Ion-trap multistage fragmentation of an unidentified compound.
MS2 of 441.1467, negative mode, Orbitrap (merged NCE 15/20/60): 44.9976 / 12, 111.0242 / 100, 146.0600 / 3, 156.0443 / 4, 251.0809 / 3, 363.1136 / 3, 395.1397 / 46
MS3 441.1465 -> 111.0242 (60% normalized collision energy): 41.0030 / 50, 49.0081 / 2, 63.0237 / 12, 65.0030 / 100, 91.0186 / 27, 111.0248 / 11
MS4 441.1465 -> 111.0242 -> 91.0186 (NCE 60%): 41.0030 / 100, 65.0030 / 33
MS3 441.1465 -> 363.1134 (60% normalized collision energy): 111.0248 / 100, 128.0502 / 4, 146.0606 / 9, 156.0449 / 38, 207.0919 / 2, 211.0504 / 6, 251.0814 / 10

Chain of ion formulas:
C23H22FN2O6- -(C14H19FN2O6)-> C9H3-
C23H22FN2O6- -(C2H6O3)-> C21H16FN2O3-
Adduct: [M+HCOO]-
Formula: C22H21FN2O4
Smiles: COC(=O)C1CC(Oc2ccccc2F)CN1C(=O)Cc1c[nH]c2ccccc12
